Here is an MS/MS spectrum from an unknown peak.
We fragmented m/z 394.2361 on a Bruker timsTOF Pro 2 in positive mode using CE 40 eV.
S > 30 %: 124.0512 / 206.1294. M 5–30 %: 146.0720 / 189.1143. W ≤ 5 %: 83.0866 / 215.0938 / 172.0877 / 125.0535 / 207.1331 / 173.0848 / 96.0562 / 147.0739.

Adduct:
[M+H]+
Computed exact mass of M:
393.2277
Main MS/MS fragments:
206.1294 C11H16N3O+; 189.1143 C10H13N4+; 146.0720 C8H8N3+; 124.0512 C5H6N3O+; 83.0866 C6H11+
Molecular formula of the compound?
C21H27N7O
Molecular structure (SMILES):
Cc1cc(NC(=O)N2CCN(c3ccc(C#N)cn3)CC2)nn1C1CCCCC1
